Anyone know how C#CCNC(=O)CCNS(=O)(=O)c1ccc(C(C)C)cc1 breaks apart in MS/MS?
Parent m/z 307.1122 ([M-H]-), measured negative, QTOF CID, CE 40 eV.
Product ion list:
LARGE: 198.0584 [C9H12NO2S-]. MEDIUM: 224.0741 [C11H14NO2S-] / 183.0484 [C9H11O2S-] / 183.0370 [C8H9NO2S-] / 134.0980 / 119.0872 [C9H11-] / 96.0450 [C5H6NO-] / 94.0297 [C5H4NO-].
Ion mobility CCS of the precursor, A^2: 179.3
